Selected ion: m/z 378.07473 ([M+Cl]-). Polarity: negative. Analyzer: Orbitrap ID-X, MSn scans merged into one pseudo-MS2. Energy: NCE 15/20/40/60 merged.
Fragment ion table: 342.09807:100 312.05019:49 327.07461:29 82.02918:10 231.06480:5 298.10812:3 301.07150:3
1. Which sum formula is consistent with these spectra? C18H17NO6
2. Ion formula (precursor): C18H17ClNO6-
3. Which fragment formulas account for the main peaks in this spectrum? 342.09807 C18H16NO6-; 327.07461 C17H13NO6-; 312.05019 C16H10NO6-
4. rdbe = 11
5. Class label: Benzenoids / Benzene and substituted derivatives
6. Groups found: ketone, phenol, benzene ring
7. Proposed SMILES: c1(C)c(O)c(C(C)=O)c2c(c1O)C1(C)C(=O)C(=C(C)N)C(=O)C=C1O2
8. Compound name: Usenamine A
